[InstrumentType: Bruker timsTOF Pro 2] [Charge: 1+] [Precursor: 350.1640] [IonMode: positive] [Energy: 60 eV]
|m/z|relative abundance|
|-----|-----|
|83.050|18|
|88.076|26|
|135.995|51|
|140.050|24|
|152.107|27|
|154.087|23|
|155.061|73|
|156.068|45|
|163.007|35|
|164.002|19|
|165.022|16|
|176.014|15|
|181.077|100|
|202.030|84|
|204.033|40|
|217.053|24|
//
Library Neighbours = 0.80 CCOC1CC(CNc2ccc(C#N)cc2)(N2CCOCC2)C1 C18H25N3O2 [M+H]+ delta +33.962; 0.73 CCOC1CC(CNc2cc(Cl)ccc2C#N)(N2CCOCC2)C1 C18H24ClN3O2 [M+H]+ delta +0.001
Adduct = [M+H]+
Formula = C18H24ClN3O2
Smiles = CCOC1CC(CNc2ccc(C#N)c(Cl)c2)(N2CCOCC2)C1
